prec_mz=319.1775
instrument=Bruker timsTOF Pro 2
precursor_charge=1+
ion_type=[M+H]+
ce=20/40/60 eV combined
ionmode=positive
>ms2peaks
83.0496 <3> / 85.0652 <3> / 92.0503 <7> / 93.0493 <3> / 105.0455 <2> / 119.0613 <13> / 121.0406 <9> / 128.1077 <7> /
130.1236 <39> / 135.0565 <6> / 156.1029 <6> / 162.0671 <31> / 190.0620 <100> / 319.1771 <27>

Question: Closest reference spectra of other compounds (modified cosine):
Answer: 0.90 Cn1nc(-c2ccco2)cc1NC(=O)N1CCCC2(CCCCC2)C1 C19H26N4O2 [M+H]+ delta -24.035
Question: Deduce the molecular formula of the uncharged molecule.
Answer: C16H22N4O3
Question: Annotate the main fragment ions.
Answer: 190.0620 C9H8N3O2+, 162.0671 C8H8N3O+, 130.1236 C7H16NO+, 121.0406 C6H5N2O+, 119.0613 C7H7N2+
Question: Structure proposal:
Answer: n1c(-c2ccco2)cc(NC(=O)N(CC)CC2CCCO2)n1C
